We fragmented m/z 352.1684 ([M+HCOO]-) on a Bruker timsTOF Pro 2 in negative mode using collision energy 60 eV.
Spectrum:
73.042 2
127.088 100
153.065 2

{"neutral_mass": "307.1696", "candidate_formulas": "C16H22FN3O2 (+1.9 ppm), C15H27ClFNO2 (-4.0 ppm), C11H25N5O3S (+7.8 ppm); 16 CHNOPSFCl formulas within 10 ppm", "formula": "C16H22FN3O2", "precursor_ion": "C17H23FN3O4-", "smiles": "CC(NC(=O)NCC(=O)NCC1CC1)c1ccc(C)c(F)c1"}
